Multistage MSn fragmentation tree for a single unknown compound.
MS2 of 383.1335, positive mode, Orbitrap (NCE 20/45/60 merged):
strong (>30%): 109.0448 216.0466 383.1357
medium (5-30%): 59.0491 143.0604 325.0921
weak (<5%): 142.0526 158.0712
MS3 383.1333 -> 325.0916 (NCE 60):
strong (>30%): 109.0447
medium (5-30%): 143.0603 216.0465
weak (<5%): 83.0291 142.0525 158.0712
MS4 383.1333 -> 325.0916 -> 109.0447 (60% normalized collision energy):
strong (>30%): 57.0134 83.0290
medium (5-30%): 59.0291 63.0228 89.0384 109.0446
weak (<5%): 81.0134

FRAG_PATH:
C20H20FN4OS+ -(C3H6O)-> C17H14FN4S+ -(C10H8N4S)-> C7H6F+
Adduct	[M+H]+
Formula	C20H19FN4OS
Smiles	COCCn1c(SCc2ccccc2F)nnc1-c1c[nH]c2ccccc12
